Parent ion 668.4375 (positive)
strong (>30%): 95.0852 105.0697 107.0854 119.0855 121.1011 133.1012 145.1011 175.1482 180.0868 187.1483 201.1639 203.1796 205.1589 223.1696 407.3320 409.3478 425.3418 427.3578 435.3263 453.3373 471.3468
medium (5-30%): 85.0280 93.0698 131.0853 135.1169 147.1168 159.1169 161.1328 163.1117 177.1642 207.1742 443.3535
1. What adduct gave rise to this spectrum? [M+NH4]+
2. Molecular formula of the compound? C36H58O10
3. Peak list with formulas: 453.3373 C30H45O3+; 407.3320 C29H43O+; 205.1589 C14H21O+; 203.1796 C15H23+; 201.1639 C15H21+
4. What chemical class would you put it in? Prenol lipids / Triterpenoids
5. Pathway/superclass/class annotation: Terpenoids > Triterpenoids
6. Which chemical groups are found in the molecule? ester, alcohol, glycoside
7. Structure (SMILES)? CC1(C)CCC2(C(=O)OC3OC(CO)C(O)C(O)C3O)CCC3(C)C(=CCC4C5(C)CC(O)C(O)C(C)(C)C5CCC43C)C2C1O
8. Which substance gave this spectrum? Arjunetin
9. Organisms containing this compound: Terminalia arjuna, Terminalia elliptica and 4 more
10. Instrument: Orbitrap ID-X, MSn scans merged into one pseudo-MS2
11. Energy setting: NCE 15/20/40/60 merged
